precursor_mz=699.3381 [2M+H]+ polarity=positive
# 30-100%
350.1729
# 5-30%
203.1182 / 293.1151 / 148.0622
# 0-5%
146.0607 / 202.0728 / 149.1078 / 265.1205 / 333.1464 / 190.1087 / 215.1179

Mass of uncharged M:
349.1651
Empirical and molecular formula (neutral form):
C18H19N7O
Report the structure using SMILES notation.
O=C1CC(CNc2nccn3cnnc23)C(c2cccnc2)N1C1CC1
MS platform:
Bruker timsTOF Pro 2
Energy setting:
20/40/60 eV combined
CCS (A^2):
255.0
